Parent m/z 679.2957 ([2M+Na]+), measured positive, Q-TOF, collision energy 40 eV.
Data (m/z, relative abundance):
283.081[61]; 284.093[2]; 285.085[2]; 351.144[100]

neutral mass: 328.1535
formula: C17H20N4O3
rdbe: 10
name: 4-{3-[2-(cyclopentyloxy)pyridin-3-yl]-1,2,4-oxadiazol-5-yl}-4-methylpyrrolidin-2-one
smiles: CC1(c2nc(-c3cccnc3OC3CCCC3)no2)CNC(=O)C1
